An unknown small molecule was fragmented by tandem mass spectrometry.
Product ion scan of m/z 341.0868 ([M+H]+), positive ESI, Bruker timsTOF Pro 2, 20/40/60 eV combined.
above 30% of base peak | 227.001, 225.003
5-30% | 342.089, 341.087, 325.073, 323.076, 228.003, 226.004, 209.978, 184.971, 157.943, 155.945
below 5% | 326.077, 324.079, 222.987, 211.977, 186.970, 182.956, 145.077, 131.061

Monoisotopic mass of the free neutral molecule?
340.0786
Molecular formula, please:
C15H21BrN2O2
Hydrogen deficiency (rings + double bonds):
6
Q: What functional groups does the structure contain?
alcohol; pyridine; pyrrolidine; aryl bromide
Structure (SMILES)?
CC1(O)CCOCC1C1CCCN1c1ccc(Br)cn1
